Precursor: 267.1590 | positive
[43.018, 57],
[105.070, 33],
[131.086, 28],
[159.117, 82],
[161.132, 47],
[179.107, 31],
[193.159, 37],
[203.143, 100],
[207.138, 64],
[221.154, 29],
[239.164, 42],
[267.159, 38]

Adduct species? [M+H]+. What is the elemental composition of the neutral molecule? C15H22O4. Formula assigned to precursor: C15H23O4+. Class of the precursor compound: Organoheterocyclic compounds > Dioxolopyrans. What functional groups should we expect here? lactone. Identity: Deoxyartemisinin. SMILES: CC1CCC2C(C)C(=O)OC3OC4(C)CCC1C32O4. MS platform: Orbitrap ID-X, MSn scans merged into one pseudo-MS2. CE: merged NCE 15/20/40/60.
